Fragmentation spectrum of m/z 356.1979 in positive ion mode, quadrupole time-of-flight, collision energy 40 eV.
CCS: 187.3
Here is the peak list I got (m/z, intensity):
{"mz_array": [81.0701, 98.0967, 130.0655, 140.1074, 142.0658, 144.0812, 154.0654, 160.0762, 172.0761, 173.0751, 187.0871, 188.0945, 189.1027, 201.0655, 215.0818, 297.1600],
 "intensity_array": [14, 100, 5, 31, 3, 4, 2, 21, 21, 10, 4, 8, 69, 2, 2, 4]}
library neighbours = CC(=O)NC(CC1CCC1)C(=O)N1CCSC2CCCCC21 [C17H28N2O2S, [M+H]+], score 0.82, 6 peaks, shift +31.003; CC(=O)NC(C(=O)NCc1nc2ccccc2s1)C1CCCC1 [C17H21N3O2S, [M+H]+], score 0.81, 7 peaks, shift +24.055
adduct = [M+H]+
formula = C20H25N3O3
fragments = 189.1027 C11H13N2O+; 172.0761 C11H10NO+; 160.0762 C10H10NO+; 140.1074 C8H14NO+; 98.0967 C6H12N+
smiles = COc1cc(CNC(=O)C(NC(C)=O)C2CCCC2)c2ccccc2n1
